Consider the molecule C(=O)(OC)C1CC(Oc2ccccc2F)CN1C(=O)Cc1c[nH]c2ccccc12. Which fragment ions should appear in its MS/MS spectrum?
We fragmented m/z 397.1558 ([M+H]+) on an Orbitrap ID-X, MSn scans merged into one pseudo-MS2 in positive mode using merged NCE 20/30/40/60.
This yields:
Major (above 30% of base peak): 68.049, 130.065, 180.082, 240.103 | Moderate (5-30%): 77.038, 95.049, 103.054, 337.135
